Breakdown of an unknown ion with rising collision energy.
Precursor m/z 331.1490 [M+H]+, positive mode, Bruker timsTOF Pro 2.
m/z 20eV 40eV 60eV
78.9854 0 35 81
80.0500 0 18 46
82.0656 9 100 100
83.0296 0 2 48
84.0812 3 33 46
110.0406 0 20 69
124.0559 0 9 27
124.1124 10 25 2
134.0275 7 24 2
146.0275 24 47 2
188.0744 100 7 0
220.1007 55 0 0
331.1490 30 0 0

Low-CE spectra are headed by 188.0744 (C8H14NO2S+); high-CE spectra are headed by 82.0656 (C5H8N+).
Question: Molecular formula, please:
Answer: C15H23FN2O3S
Question: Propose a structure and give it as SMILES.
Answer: C1CN(S(=O)(=O)CC(C)OC)CCC1Nc1ccccc1F
